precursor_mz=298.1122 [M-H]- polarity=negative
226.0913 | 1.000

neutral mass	299.1191
candidate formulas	C14H21NO4S (+1.2 ppm), C17H18ClN3 (+1.8 ppm), C15H17N5S (-3.3 ppm), C18H13N5 (+8.0 ppm); 29 CHNOPSFCl formulas within 10 ppm
formula	C14H21NO4S
fragments	226.0913 C11H16NO2S-
rdbe	5
smiles	CCc1ccccc1S(=O)(=O)N(CCC(=O)O)C(C)C
instrument	Bruker timsTOF Pro 2
collision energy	20 eV
ccs	169.5
